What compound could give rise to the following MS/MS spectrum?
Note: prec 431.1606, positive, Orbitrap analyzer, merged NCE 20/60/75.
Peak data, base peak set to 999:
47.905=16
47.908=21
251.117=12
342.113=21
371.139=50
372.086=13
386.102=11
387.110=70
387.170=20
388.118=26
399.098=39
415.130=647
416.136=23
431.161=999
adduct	[M]+
formula	C25H23N2O5+
groups	carboxylic acid; aniline nitrogen; benzene ring
smiles	CN(C)c1ccc2c(-c3ccc(C(=O)O)cc3C(=O)O)c3ccc(=[N+](C)C)cc-3oc2c1
name	5-carboxy methylrhodamine
